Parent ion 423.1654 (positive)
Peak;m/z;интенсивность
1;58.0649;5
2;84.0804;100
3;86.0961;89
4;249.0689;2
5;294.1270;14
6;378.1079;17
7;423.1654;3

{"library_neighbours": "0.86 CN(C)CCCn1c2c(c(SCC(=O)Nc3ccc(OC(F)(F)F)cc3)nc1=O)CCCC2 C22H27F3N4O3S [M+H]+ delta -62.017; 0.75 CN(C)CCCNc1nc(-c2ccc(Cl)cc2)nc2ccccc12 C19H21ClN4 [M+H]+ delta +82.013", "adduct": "[M+H]+", "candidate_formulas": "C16H31N4O3PS2 (+1.4 ppm), C20H24F2N4O2S (-1.6 ppm), C10H29Cl2N10O2P (-2.0 ppm), C16H27ClN4O7 (+3.1 ppm), C17H31ClF3O4P (-4.6 ppm); 97 CHNOPSFCl formulas within 5 ppm", "formula": "C20H24F2N4O2S", "fragments": "378.1079 C18H18F2N3O2S+; 86.0961 C5H12N+; 84.0804 C5H10N+", "diagnostic_ions": "58.0649 = dimethyliminium", "smiles": "CN(C)CCCn1c2c(c(SCC(=O)Nc3ccc(F)cc3F)nc1=O)CCC2", "instrument": "Orbitrap ID-X", "collision_energy": "NCE 30"}
